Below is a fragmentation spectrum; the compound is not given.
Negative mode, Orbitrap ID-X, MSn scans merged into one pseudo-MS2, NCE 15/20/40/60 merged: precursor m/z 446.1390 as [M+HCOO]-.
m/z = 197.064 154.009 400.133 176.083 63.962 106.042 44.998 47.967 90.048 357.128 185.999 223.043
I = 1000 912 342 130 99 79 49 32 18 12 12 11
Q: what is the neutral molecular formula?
C20H23N3O4S
Assigned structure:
CC(C)S(=O)(=O)c1ccc(CC(=O)NCc2ccc(-c3ccnn3C)o2)cc1
